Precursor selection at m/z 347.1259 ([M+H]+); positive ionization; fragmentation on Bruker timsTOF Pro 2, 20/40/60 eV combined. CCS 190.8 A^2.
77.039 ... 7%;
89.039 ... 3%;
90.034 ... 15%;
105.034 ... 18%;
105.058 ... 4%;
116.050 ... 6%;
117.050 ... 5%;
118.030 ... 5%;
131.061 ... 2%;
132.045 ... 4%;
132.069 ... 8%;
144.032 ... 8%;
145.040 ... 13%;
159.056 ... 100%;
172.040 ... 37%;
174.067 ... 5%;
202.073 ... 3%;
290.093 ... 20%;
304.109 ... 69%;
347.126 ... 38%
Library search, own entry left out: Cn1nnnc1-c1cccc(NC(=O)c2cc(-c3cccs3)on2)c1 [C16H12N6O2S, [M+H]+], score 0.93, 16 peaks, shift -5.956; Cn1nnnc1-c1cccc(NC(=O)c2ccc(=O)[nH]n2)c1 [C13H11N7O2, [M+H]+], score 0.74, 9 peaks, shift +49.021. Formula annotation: C18H14N6O2. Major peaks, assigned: 172.040 C10H6NO2+, 159.056 C9H7N2O+, 105.034 C7H5O+, 90.034 C6H4N+, 77.039 C6H5+. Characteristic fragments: 77.039 = phenyl. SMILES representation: Cn1nnnc1-c1cccc(NC(=O)c2cc(-c3ccccc3)on2)c1. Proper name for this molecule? N-[3-(1-methyl-1H-1,2,3,4-tetrazol-5-yl)phenyl]-5-phenyl-1,2-oxazole-3-carboxamide.
